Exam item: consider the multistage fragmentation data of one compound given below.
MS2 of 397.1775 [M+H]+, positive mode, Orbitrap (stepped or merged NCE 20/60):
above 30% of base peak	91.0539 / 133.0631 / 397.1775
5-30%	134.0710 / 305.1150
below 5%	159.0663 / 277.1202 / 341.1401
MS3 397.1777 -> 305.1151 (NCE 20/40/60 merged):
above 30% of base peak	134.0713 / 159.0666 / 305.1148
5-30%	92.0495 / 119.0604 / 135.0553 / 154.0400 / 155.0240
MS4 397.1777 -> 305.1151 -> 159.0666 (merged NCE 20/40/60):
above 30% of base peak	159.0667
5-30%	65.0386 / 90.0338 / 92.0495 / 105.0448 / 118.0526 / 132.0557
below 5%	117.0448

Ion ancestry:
C23H21N6O+ -(C7H8)-> C16H13N6O+
Formula	C23H20N6O
Class	Benzodiazines
Smiles	c1ccc(CNc2nc(-n3c(N)nc4ccccc43)nc3c(OC)cccc23)cc1
